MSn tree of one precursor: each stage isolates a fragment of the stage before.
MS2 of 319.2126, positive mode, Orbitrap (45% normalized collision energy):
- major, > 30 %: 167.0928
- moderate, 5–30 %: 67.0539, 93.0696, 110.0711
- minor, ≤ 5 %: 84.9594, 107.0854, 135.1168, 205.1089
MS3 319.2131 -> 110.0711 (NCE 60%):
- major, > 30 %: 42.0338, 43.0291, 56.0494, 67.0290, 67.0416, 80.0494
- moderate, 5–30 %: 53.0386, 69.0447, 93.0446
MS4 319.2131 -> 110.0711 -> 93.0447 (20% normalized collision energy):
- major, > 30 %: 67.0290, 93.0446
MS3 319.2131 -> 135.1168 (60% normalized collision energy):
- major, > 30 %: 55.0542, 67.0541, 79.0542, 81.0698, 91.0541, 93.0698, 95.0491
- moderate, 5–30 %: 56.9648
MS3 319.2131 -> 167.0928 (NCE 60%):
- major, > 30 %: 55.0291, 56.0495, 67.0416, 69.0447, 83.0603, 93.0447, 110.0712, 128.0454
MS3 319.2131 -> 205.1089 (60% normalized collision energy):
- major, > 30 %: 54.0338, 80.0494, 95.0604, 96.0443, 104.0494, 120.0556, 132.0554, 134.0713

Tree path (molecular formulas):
C17H27N4O2+ -(C12H19NO2)-> C5H8N3+ -(H3N)-> C5H5N2+
C17H27N4O2+ -(C7H12N4O2)-> C10H15+
C17H27N4O2+ -(C10H16O)-> C7H11N4O+
C17H27N4O2+ -(C7H14O)-> C10H13N4O+
{"adduct": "[M+H]+", "formula": "C17H26N4O2", "smiles": "CN1CCn2nc(NC(=O)CCC3CCCCCC3)cc2C1=O"}
